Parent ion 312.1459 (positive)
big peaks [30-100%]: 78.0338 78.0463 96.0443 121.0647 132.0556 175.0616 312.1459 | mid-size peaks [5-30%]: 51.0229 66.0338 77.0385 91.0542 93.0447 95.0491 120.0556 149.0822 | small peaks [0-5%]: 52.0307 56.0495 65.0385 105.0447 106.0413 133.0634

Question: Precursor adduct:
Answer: [M+H]+
Question: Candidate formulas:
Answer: C13H26FNO2S2 (-0.9 ppm), C16H17N5O2 (+1.3 ppm), C13H18FN5O3 (-2.4 ppm), C16H25NOS2 (+2.8 ppm), C14H22N3O3P (-4.0 ppm); 13 CHNOPSFCl formulas within 5 ppm
Question: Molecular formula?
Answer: C16H17N5O2
Question: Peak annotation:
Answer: 175.0616 C8H7N4O+, 132.0556 C7H6N3+, 121.0647 C8H9O+
Question: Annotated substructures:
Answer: methoxy, urea, benzene ring, pyridine
Question: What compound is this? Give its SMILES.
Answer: COc1ccc(CNC(=O)NCc2nnc3ccccn23)cc1
Question: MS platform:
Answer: Orbitrap ID-X, MSn scans merged into one pseudo-MS2
Question: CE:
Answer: merged NCE 20/30/40/60
